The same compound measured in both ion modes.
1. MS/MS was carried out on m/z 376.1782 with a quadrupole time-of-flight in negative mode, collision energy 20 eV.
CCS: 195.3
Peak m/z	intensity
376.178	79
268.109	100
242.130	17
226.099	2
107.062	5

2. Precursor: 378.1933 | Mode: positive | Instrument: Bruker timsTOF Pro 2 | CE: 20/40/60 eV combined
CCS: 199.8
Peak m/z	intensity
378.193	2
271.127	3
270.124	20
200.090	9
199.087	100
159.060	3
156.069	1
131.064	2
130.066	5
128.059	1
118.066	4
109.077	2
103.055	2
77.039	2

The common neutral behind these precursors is 377.1855 from 376.1782 as [M-H]-; 377.1860 from 378.1933 as [M+H]+.
formula: C21H23N5O2
fragments: from the [M-H]- precursor, 268.109 C15H14N3O2-; 242.130 C14H16N3O-; 107.062 C6H7N2-
smiles: Cc1ccnc(NC(=O)CN(C)C(=O)c2c(C)nn(-c3ccccc3)c2C)c1
